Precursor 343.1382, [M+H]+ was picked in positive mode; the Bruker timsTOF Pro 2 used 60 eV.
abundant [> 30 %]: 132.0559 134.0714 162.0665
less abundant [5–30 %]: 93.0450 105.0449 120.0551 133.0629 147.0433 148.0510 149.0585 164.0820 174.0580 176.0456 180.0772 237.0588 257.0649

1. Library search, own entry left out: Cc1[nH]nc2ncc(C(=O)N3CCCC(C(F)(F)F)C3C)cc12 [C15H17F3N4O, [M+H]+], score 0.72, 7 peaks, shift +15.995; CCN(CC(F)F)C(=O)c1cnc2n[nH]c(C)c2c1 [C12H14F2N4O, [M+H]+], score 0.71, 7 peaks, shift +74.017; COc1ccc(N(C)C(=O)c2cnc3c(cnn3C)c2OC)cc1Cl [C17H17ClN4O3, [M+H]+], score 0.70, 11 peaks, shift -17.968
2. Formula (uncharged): C15H17F3N4O2
3. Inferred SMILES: N(CC1CC1)(CC(F)(F)F)C(=O)c1cnc2c(cnn2C)c1OC
4. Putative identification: N-(cyclopropylmethyl)-4-methoxy-1-methyl-N-(2,2,2-trifluoroethyl)-1H-pyrazolo[3,4-b]pyridine-5-carboxamide
